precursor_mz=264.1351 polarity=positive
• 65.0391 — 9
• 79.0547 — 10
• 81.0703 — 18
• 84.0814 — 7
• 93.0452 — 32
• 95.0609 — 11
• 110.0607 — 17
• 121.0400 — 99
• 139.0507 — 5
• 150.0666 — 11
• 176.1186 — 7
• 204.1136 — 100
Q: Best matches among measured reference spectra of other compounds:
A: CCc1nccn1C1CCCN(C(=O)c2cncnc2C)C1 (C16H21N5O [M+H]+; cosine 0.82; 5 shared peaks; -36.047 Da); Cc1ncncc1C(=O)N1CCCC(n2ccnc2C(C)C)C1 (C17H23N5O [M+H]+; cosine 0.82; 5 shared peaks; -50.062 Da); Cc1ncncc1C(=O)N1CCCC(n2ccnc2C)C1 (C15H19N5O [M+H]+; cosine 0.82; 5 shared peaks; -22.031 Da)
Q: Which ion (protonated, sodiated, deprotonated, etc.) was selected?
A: [M+H]+
Q: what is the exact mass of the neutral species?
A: 263.1270
Q: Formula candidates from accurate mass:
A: C11H22NO4P (-3.1 ppm), C13H17N3O3 (+3.2 ppm), C11H14FN7 (-6.3 ppm), C8H18ClN7O (+6.4 ppm), C10H21N3O3S (-9.6 ppm); 12 CHNOPSFCl formulas within 10 ppm
Q: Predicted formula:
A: C13H17N3O3
Q: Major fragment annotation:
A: 204.1136 C11H14N3O+, 150.0666 C7H8N3O+, 121.0400 C6H5N2O+, 110.0607 C6H8NO+, 95.0609 C5H7N2+, 93.0452 C5H5N2+, 81.0703 C6H9+, 79.0547 C6H7+
Q: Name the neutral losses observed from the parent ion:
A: C2H4O2 (acetic acid) to 204.1136
Q: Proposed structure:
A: Cc1ccc(C(=O)N2CCCCC2CC(=O)O)nn1
Q: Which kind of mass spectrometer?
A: Bruker timsTOF Pro 2
Q: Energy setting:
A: 40 eV
Q: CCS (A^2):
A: 157.4
